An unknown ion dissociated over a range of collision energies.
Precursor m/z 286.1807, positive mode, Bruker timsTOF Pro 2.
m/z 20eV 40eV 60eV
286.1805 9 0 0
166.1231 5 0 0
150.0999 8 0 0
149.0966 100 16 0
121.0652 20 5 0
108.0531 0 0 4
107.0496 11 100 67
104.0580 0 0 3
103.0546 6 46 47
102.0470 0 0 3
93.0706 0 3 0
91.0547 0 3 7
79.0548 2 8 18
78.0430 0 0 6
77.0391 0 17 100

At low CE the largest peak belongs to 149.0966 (C10H13O+); by high CE, 77.0391 (C6H5+) is largest.
1. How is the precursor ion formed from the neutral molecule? [M+H]+
2. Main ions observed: 149.0966 C10H13O+, 121.0652 C8H9O+, 107.0496 C7H7O+, 103.0546 C8H7+, 79.0548 C6H7+, 77.0391 C6H5+
3. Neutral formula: C18H23NO2
4. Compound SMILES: CC(C)Oc1cccc(CNC(CO)c2ccccc2)c1
